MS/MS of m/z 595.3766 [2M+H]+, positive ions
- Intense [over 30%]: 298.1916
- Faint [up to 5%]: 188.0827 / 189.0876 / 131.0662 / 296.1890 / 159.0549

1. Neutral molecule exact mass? 297.1841
2. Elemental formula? C18H23N3O
3. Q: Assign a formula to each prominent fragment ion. 298.1916 C18H24N3O+; 188.0827 C10H10N3O+
4. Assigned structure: CC(C)C1N(C(=O)c2cccc3ncn(C)c23)CC12CCC2
5. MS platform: Bruker timsTOF Pro 2
6. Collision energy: 20/40/60 eV combined
7. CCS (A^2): 257.6
